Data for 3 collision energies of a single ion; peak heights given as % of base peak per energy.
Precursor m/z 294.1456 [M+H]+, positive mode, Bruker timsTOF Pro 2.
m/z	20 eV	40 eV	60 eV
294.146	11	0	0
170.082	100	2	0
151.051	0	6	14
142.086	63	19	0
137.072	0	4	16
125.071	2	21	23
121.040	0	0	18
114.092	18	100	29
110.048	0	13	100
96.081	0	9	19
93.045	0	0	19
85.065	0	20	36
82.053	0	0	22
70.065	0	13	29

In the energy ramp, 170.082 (C8H12NO3+) starts as the base peak and 110.048 (C5H6N2O+) ends as it.
1. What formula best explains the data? C14H19N3O4
2. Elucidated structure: COc1ccc(NC(=O)CN2CCCCC(O)C2=O)cn1
